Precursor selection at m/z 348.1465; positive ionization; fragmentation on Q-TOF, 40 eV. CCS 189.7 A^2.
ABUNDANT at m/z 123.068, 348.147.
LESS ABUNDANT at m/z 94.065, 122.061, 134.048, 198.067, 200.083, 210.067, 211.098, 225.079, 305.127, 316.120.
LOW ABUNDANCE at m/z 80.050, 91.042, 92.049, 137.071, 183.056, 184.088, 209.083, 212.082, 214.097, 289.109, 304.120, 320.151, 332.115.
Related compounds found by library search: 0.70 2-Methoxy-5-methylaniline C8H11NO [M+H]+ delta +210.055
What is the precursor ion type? [M+H]+
Mass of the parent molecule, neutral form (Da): 347.1382
Formula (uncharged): C19H17N5O2
Give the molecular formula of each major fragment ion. 316.120 C18H14N5O+; 123.068 C5H7N4+; 94.065 C6H8N+
Candidate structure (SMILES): COc1cc(Cn2cnc3c(cnn3-c3ccccc3C)c2=O)ccn1
